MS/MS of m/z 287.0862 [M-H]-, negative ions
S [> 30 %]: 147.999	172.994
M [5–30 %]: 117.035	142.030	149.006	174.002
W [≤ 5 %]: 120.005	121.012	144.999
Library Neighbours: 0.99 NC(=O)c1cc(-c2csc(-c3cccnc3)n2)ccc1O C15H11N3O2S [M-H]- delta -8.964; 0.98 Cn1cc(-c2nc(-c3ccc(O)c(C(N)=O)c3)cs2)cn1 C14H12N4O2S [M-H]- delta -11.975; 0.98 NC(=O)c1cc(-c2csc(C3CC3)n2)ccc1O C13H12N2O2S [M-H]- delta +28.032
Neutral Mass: 288.0932
Formula: C15H16N2O2S
Groups: amide; phenol; benzene ring; thiazole
Smiles: NC(=O)c1cc(-c2csc(C3CCCC3)n2)ccc1O
Instrument: Bruker timsTOF Pro 2
Collision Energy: 60 eV
Ccs: 173.7
